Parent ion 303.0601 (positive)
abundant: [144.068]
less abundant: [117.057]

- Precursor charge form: [M+H]+
- Determine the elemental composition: C15H11FN2O2S
- What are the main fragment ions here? 144.068 C9H8N2+
- Functional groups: sulfonamide; benzene ring; pyridine; aryl fluoride
- Putative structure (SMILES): O=S(=O)(Nc1cnc2ccccc2c1)c1ccc(F)cc1
- Title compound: 4-FLUORO-N-(QUINOLIN-3-YL)BENZENESULFONAMIDE
- Which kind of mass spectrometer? Orbitrap ID-X
- Collision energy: 45% (normalized)
